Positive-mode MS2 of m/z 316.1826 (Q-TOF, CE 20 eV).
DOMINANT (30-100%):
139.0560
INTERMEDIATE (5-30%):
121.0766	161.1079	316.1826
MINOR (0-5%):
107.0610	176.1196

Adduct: [M+H]+
Formula: C18H22FN3O
Fragments: 139.0560 C8H8FO+; 121.0766 C7H9N2+
Name: N-[(3-fluoro-4-methoxyphenyl)methyl]-1-(pyridin-2-yl)piperidin-4-amine
Smiles: COc1ccc(CNC2CCN(c3ccccn3)CC2)cc1F
